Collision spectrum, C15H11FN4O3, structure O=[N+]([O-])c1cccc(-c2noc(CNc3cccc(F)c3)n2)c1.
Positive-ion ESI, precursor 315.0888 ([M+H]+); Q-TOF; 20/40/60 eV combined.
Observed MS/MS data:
major	124.056
moderate	95.030 96.038 97.045 118.052 164.046
minor	75.023 192.042
CCS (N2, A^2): 179.5
